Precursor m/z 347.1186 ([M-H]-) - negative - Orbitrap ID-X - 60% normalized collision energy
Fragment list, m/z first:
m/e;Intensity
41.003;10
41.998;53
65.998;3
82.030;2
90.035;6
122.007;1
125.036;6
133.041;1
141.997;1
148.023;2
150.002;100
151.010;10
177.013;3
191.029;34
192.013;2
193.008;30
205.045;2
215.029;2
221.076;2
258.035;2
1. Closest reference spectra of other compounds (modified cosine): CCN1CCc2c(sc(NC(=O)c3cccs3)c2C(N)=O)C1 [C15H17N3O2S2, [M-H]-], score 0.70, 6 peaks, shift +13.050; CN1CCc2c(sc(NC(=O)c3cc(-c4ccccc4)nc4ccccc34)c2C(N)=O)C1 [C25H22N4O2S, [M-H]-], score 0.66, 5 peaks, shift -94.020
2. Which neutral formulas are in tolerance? C16H20N4O3S (+0.8 ppm), C13H24ClF3N2OS (+2.5 ppm), C11H15F3N8O2 (-3.2 ppm), C9H14F6N8 (+3.8 ppm); 44 CHNOPSFCl formulas within 5 ppm
3. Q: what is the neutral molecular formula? C16H20N4O3S
4. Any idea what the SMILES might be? Cc1cc(C(=O)Nc2sc3c(c2C(N)=O)CCN(C(C)C)C3)no1
